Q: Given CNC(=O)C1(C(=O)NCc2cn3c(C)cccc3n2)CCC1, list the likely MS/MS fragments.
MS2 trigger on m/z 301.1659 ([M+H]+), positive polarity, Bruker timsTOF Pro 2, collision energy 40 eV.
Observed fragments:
112.076 (4) C6H10NO+ | 117.046 (3) C7H5N2+ | 119.061 (6) C7H7N2+ | 145.077 (100) C9H9N2+ | 188.083 (6) C10H10N3O+
